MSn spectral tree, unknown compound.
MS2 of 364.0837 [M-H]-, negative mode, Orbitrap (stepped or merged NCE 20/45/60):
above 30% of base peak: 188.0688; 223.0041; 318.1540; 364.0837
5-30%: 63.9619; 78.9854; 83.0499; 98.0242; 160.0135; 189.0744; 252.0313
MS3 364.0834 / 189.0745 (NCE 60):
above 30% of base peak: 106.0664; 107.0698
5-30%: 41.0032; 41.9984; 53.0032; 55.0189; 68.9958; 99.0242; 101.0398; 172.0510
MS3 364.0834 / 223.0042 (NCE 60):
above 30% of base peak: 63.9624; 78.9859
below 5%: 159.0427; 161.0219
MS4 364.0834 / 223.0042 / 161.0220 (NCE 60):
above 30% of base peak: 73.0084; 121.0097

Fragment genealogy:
C15H17F3NO4S-, minus C7H11NO2 gives C8H6F3O2S-, minus CH2OS gives C7H4F3O-
Question: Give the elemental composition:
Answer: C15H18F3NO4S
Question: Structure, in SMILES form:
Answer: CS(=O)(=O)c1cc(CNC(=O)C2(O)CCCC2)cc(C(F)(F)F)c1
